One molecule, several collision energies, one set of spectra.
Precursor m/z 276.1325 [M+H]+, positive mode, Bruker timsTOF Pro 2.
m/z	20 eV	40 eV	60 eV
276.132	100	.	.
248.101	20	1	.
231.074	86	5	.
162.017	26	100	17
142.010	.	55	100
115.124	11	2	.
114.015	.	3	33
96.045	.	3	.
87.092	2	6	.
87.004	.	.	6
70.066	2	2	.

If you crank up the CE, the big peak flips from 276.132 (C12H17F3N3O+) to 142.010 (C6H2F2NO+).
Fragment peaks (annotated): 248.101 C10H13F3N3O+, 231.074 C10H10F3N2O+, 162.017 C6H3F3NO+, 142.010 C6H2F2NO+, 115.124 C6H15N2+, 114.015 C5H2F2N+. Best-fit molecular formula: C12H16F3N3O. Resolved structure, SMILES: CN(C)C1CCN(C(=O)c2c[nH]c(C(F)(F)F)c2)C1. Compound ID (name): N,N-dimethyl-1-[5-(trifluoromethyl)-1H-pyrrole-3-carbonyl]pyrrolidin-3-amine.
